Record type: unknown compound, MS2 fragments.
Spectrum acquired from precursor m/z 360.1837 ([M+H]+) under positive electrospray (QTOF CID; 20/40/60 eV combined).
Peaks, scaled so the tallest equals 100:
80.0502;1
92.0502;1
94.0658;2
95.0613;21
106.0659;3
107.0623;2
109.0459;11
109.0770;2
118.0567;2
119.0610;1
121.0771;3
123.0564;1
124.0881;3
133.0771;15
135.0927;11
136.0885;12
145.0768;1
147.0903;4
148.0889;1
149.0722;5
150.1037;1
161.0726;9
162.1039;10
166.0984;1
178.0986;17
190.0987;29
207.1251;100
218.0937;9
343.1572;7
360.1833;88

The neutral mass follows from [M+H]+ as 360.1837 - 1.0073 = 359.1764 Da.
Of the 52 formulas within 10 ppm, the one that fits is C18H22FN5O2 (+1.9 ppm, RDBE 10).
MS2 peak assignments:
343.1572 C18H20FN4O2+, loss of ammonia (H3N)
218.0937 C11H12N3O2+, loss of C7H11FN2
109.0459 C7H6F+, loss of C11H17N5O2; fluorobenzyl
Candidate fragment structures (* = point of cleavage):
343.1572 *C(=O)C1CN(CC(=O)NCc2ccccc2F)CC1c1cnn(C)c1
218.0937 *C(=O)CN1CC(C(*)=O)C(c2cnn(C)c2)C1
109.0459 *Cc1ccccc1F
Structure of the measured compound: (3R,4S)-1-({[(2-fluorophenyl)methyl]carbamoyl}methyl)-4-(1-methyl-1H-pyrazol-4-yl)pyrrolidine-3-carboxamide, C18H22FN5O2, Cn1cc(C2CN(CC(=O)NCc3ccccc3F)CC2C(N)=O)cn1.
